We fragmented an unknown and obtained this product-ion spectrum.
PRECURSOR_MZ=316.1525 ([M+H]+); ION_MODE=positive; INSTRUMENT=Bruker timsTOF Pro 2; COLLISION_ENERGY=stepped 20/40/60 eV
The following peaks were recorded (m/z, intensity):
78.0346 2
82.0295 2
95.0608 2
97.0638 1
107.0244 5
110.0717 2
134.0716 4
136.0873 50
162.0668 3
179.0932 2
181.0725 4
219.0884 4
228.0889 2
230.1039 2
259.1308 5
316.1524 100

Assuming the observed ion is [M+H]+, M is 316.1525 - 1.0073 = 315.1452 Da.
Accurate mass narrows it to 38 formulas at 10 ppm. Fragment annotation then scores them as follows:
C11H18FN7O3 -0.9 ppm, 98%
C14H17N7O2 +2.7 ppm, 100%
C14H25N3OS2 +4.2 ppm, 97%
C14H17N7O2 explains the most fragment signal, so it is taken as the formula (+2.7 ppm, 10 rings plus double bonds).
Working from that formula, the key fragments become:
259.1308 C12H15N6O+, loss of C2H3NO
219.0884 C10H11N4O2+, loss of C4H7N3
181.0725 C7H9N4O2+, loss of C7H9N3
162.0668 C8H8N3O+, loss of C6H10N4O
136.0873 C7H10N3+, loss of C7H8N4O2
134.0716 C7H8N3+, loss of C7H10N4O2
107.0244 C5H3N2O+, loss of C9H15N5O
The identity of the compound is Cc1nc2n(n1)CC(Nc1c(C#N)c(=O)n(C)c(=O)n1C)CC2, formula C14H17N7O2.
